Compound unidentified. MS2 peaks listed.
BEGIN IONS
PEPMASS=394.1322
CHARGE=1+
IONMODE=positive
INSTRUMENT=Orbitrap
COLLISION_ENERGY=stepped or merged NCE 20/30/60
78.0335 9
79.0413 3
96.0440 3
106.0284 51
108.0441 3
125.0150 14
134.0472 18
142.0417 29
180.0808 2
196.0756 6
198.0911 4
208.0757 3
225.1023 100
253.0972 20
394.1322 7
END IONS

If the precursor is [M+H]+, then M = 394.1322 - 1.0073 = 393.1249 Da.
Taking C22H20ClN3O2 from the 65 candidates at 5 ppm (+1.3 ppm error, RDBE 14).
Key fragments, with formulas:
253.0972 C15H13N2O2+, loss of C7H8ClN
225.1023 C14H13N2O+, loss of C8H8ClNO
142.0417 C7H9ClN+, loss of C15H12N2O2
125.0150 C7H6Cl+, loss of C15H15N3O2; chlorobenzyl
108.0441 C6H6NO+, loss of C16H15ClN2O
106.0284 C6H4NO+, loss of C16H17ClN2O
79.0413 C5H5N+, loss of C17H16ClN2O2
78.0335 C5H4N+, loss of C17H17ClN2O2
Bond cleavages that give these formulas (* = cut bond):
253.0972 *C(=O)C(Cc1ccccc1)NC(=O)c1cccnc1
225.1023 *C(Cc1ccccc1)NC(=O)c1cccnc1
142.0417 *NCc1ccccc1Cl
125.0150 *Cc1ccccc1Cl
The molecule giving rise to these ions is O=C(NC(Cc1ccccc1)C(=O)NCc1ccccc1Cl)c1cccnc1 (C22H20ClN3O2).
